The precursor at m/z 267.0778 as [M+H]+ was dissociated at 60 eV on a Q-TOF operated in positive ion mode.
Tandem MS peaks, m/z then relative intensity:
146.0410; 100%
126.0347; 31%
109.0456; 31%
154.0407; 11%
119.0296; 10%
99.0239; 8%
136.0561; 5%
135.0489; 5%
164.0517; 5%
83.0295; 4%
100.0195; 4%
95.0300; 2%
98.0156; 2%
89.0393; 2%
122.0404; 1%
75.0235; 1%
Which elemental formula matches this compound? C12H11FN2O4
Resolved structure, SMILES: C1(=O)CC(C(=O)NCC(=O)O)c2ccc(F)cc2N1
